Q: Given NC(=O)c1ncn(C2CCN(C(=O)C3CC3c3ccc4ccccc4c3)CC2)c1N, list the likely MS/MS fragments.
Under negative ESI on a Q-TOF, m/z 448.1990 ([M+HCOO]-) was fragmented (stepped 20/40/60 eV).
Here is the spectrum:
108.020:4 125.047:100 191.093:22 210.092:10 402.194:79
